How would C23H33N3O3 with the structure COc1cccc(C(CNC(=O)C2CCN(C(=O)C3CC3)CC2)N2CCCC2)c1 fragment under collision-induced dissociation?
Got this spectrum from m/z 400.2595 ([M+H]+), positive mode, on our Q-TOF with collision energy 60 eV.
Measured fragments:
+++ (30-100%):
84.0810 / 112.0763
++ (5-30%):
69.0337 / 72.0808 / 94.0657 / 150.0926
+ (0-5%):
67.0547 / 82.0652 / 110.0603 / 118.0665 / 152.1071
CCS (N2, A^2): 190.9
